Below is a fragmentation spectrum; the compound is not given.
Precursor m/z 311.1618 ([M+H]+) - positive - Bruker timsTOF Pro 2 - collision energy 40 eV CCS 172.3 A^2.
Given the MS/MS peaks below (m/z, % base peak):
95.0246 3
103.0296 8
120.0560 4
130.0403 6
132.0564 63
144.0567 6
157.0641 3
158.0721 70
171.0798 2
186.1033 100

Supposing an [M+H]+ ion, M works out to 311.1618 - 1.0073 = 310.1545 Da.
Of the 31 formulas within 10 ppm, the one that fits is C16H18N6O (+1.0 ppm, RDBE 11).
Fragment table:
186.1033 C11H12N3+, loss of C5H7N3O
158.0721 C9H8N3+, loss of C7H11N3O
144.0567 C8H6N3+, loss of C8H13N3O
132.0564 C7H6N3+, loss of C9H13N3O
130.0403 C7H4N3+, loss of C9H15N3O
120.0560 C6H6N3+, loss of C10H13N3O
103.0296 C6H3N2+, loss of C10H16N4O
Fragment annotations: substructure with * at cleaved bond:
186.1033 *C1CCCN(c2ccc(C#N)cn2)C1
120.0560 *N(*)c1ccc(C#N)cn1
103.0296 *c1ccc(C#N)cn1
Taken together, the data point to 1-[1-(5-cyanopyridin-2-yl)piperidin-3-yl]-N-methyl-1H-pyrazole-3-carboxamide (C16H18N6O; CNC(=O)c1ccn(C2CCCN(c3ccc(C#N)cn3)C2)n1).
Note: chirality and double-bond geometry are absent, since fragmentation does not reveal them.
